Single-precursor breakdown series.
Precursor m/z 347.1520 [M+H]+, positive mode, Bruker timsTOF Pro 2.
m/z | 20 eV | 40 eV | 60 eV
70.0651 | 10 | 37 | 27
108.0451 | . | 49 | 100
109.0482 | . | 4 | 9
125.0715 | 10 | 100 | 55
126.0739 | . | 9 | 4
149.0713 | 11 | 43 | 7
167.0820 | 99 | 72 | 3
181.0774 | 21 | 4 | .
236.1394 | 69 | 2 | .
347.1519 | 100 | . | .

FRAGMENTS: 236.1394 C12H18N3O2+, 181.0774 C9H10FN2O+, 167.0820 C8H11N2O2+, 149.0713 C8H9N2O+, 70.0651 C4H8N+
FORMULA: C17H19FN4O3
SMILES: CC(=O)NCc1cc(OC2CCN(C(=O)c3cc(F)c[nH]3)C2)ccn1
